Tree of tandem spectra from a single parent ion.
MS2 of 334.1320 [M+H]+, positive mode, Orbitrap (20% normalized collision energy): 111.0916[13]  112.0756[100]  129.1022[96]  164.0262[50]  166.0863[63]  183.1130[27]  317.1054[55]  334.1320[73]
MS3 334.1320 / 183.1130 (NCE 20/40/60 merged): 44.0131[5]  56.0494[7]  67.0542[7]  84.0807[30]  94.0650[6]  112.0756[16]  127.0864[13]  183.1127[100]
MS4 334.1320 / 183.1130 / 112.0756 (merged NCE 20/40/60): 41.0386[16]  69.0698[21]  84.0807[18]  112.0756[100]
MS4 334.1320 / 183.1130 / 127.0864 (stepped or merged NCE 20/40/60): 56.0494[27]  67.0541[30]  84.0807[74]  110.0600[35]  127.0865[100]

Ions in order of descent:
C17H21ClN3O2+, minus C8H6ClN gives C9H15N2O2+, minus C3H5NO gives C6H10NO+
C17H21ClN3O2+, minus C8H6ClN gives C9H15N2O2+, minus C3H4O gives C6H11N2O+
1. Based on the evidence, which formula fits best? C17H20ClN3O2
2. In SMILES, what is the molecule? NC(=O)C1CCCN(C(=O)CCn2ccc3cc(Cl)ccc32)C1
